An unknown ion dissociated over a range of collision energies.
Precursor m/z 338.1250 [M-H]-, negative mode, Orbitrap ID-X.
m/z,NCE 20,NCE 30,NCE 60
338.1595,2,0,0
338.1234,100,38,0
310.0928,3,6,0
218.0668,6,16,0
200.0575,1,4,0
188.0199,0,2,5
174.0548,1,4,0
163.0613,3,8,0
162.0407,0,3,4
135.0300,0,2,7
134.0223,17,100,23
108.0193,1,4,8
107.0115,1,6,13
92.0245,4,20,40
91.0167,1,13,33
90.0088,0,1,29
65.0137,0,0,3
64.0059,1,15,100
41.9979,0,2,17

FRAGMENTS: 218.0668 C9H8N5O2-, 134.0223 C5H2N4O-, 41.9979 CNO-
FORMULA: C17H17N5O3
SMILES: n1ccn2c(CNC(=O)c3ccc(C(C)=O)cc3)nnc2c1OCC
